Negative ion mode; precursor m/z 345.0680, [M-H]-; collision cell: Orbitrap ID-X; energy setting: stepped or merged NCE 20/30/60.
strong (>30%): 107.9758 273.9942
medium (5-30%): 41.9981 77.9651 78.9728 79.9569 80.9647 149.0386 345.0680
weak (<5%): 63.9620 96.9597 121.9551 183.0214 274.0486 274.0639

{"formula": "C14H19ClN2O4S", "fragments": "273.9942 C10H9ClNO4S-; 149.0386 C4H9N2O2S-; 79.9569 O3S-; 78.9728 HNO2S-; 77.9651 NO2S-", "neutral_losses": "C4H9N (pyrrolidine) to 273.9942", "groups": "carboxylic acid, sulfonamide, benzene ring, pyrrolidine, aryl chloride", "smiles": "O=C(O)C(CNS(=O)(=O)N1CCCC1)Cc1ccc(Cl)cc1"}
